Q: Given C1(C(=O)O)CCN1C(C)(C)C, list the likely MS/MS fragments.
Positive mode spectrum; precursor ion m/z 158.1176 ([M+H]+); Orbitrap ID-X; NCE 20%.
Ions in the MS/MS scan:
m/z:
56.049,57.070,80.024,102.055,158.118
RA:
25,17,14,100,30
